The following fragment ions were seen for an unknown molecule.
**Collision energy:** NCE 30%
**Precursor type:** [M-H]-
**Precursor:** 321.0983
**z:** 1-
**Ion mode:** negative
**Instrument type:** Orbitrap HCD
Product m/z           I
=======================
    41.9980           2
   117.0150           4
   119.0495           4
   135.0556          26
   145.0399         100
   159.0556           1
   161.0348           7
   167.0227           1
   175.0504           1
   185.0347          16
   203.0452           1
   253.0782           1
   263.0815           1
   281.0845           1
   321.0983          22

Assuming [M-H]-, what neutral mass results? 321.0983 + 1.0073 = 322.1056 Da.
Exam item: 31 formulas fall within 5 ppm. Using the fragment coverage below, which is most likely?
C11H15N8O2P +0.1 ppm, 96%
C10H11FN10O2 +1.6 ppm, 96%
C17H14N4O3 -3.1 ppm, 96%
Rather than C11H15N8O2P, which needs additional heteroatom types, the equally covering C17H14N4O3 is selected (-3.1 ppm, RDBE 13).
Fragment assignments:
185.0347 C10H5N2O2-, loss of C7H8N2O
161.0348 C8H5N2O2-, loss of C9H8N2O
145.0399 C8H5N2O-, loss of C9H8N2O2
135.0556 C7H7N2O-, loss of C10H6N2O2
Identified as N'-[2-(4-oxoquinazolin-3-yl)acetyl]benzohydrazide (C17H14N4O3); SMILES: O=C(Cn1cnc2ccccc2c1=O)NNC(=O)c1ccccc1
